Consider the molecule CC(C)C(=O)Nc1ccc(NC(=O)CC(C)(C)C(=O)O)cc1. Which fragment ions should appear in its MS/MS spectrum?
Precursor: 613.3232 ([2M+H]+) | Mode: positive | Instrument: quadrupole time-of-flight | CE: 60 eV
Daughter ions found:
strong (>30%): 107.061 179.117 205.099
medium (5-30%): 177.103 219.149
